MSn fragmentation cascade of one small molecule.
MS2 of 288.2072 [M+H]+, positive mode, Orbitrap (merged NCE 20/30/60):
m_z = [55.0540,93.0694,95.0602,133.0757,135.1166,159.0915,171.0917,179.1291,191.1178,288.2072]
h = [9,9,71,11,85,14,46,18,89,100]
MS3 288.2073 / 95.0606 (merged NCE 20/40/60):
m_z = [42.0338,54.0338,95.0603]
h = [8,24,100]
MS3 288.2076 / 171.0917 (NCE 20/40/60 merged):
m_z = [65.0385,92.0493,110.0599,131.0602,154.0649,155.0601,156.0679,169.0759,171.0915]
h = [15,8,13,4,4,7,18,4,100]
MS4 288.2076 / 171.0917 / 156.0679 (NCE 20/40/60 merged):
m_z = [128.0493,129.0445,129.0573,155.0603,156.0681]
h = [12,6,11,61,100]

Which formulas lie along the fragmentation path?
C17H26N3O+, minus C12H19NO gives C5H7N2+
C17H26N3O+, minus C6H15NO gives C11H11N2+, minus CH3 gives C10H8N2+
Formula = C17H25N3O
Smiles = OC1CC2CN(CC3CCCC3)Cc3cccnc3N2C1
